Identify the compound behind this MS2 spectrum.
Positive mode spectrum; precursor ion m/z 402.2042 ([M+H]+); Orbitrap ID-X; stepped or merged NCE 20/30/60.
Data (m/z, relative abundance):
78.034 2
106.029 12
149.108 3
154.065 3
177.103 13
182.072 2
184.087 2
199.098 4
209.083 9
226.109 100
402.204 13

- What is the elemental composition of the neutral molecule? C22H23N7O
- Inferred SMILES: Cc1ccc(-c2nn(C(C)(C)CNC(=O)c3ccncc3)c3ncnc(N)c23)cc1
